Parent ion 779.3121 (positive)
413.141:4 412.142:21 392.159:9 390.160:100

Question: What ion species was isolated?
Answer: [2M+H]+
Question: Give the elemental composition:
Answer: C18H23N5O3S
Question: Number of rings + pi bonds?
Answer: 10
Question: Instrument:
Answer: Bruker timsTOF Pro 2
Question: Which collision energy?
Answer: 20 eV
Question: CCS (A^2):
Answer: 271.3
